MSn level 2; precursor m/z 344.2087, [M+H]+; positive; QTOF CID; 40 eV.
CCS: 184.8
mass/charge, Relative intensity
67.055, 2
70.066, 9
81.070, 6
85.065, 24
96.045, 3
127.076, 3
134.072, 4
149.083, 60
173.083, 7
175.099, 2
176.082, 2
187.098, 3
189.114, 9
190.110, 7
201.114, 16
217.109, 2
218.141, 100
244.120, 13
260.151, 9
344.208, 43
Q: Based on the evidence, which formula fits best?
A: C18H25N5O2
Q: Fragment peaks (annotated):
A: 218.141 C11H16N5+, 149.083 C7H9N4+, 85.065 C5H9O+
Q: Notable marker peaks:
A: 70.066 = pyrrolinium (proline/pyrrolidine immonium)
Q: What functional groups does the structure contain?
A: amide; pyrrolidine; imidazole
Q: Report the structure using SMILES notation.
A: Cc1cn2nc(NC3CCN(C(=O)CC4CCCCO4)C3)ccc2n1
Q: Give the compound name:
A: 1-[3-({2-methylimidazo[1,2-b]pyridazin-6-yl}amino)pyrrolidin-1-yl]-2-(oxan-2-yl)ethan-1-one
